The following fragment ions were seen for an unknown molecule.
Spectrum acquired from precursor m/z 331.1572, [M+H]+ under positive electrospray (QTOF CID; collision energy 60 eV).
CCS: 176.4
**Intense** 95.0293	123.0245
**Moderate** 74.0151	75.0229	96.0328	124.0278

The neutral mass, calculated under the [M+H]+ assumption, is 331.1572 - 1.0073 = 330.1499 Da.
Accurate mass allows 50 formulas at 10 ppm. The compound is C17H19FN4O2 (+2.2 ppm, 10 rings plus double bonds).
Main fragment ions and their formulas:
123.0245 C7H4FO+, loss of C10H16N4O
95.0293 C6H4F+, loss of C11H16N4O2
75.0229 C6H3+, loss of C11H17FN4O2
Cleavage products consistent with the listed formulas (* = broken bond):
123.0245 *C(=O)c1ccccc1F
95.0293 *c1ccccc1F
75.0229 *c1ccccc1*
The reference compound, CNC(=O)C1CN(C(=O)c2ccccc2F)CC1c1cnn(C)c1, has the formula C17H19FN4O2.
